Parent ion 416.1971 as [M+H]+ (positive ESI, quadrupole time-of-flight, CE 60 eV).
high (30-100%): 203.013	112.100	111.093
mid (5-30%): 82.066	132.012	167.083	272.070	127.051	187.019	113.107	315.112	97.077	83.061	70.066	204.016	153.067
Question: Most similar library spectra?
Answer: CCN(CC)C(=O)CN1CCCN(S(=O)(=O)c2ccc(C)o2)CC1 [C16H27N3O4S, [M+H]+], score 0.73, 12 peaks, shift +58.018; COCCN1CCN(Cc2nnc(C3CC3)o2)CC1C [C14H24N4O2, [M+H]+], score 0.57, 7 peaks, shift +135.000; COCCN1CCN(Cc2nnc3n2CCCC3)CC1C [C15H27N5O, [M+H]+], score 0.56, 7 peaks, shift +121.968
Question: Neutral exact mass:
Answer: 415.1889
Question: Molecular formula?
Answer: C17H29N5O5S
Question: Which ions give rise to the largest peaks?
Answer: 315.112 C12H19N4O4S+; 272.070 C10H14N3O4S+; 132.012 C4H6NO2S+; 127.051 C5H7N2O2+; 112.100 C6H12N2+; 111.093 C6H11N2+; 97.077 C5H9N2+; 82.066 C5H8N+
Question: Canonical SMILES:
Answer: Cn1cc(S(=O)(=O)N2CCCN(CC(=O)NC(C)(C)C)CC2)c(=O)n(C)c1=O
